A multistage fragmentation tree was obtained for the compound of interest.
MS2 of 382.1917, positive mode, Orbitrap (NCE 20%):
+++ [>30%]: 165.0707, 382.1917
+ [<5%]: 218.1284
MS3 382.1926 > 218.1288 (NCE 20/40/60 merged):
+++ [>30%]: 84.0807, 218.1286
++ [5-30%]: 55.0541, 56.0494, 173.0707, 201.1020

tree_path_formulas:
C22H25FN3O2+ -(C10H9FO)-> C12H16N3O+
Precursor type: [M+H]+
Composition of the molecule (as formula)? C22H24FN3O2
Q: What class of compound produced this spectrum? Carbonyl compounds
SMILES: O=C(CCCN1CCC(n2c(=O)[nH]c3ccccc32)CC1)c1ccc(F)cc1
Identity: Benperidol
